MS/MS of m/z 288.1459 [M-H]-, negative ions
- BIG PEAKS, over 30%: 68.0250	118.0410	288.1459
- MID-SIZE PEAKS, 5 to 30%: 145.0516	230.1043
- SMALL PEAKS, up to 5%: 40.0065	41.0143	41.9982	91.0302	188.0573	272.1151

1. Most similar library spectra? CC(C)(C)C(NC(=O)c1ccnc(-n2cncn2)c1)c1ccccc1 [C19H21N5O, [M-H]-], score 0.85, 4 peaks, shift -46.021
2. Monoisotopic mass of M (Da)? 289.1539
3. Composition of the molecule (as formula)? C14H19N5O2
4. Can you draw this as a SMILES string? c1(C(=O)NC(C)(C)C(C)(C)O)ccc(-n2cncn2)nc1
5. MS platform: Orbitrap ID-X, MSn scans merged into one pseudo-MS2
6. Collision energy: stepped or merged NCE 20/30/40/60
